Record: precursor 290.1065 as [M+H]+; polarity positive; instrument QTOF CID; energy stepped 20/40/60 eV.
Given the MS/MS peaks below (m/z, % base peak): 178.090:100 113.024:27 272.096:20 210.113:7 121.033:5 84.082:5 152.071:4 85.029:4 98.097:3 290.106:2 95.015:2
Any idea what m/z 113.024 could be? C5H5O3+. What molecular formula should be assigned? C12H19NO5S. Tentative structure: C(=O)(O)C1CC1C(=O)N(C(C)CS(C)(=O)=O)C1CC1.
